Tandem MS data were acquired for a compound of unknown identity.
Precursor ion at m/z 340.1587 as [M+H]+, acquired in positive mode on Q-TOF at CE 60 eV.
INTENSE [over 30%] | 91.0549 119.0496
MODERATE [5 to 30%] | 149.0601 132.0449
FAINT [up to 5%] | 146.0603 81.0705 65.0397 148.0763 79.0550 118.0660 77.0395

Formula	C17H25NO4S
Groups	ester; methoxy; tertiary amine; benzene ring
Smiles	c1ccc(CN(C)C2CCCCC2S(C)(=O)=O)c(C(=O)OC)c1
